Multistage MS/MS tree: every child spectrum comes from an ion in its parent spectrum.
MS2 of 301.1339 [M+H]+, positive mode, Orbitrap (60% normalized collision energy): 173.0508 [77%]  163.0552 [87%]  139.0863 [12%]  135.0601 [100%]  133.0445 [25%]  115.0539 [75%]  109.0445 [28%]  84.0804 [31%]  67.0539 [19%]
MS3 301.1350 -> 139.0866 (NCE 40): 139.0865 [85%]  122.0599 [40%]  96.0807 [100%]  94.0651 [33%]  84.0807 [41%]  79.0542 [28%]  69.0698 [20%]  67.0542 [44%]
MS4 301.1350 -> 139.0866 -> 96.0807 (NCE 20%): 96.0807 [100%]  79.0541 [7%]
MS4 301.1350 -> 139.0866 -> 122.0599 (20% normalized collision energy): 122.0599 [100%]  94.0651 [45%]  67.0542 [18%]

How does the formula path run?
C17H18FN2O2+ -(C10H7FO)-> C7H11N2O+ -(CHNO)-> C6H10N+
C17H18FN2O2+ -(C10H7FO)-> C7H11N2O+ -(H3N)-> C7H8NO+
Formula: C17H17FN2O2
Smiles: O=C(Nc1noc2c1CCCC2)C1CC1c1ccc(F)cc1
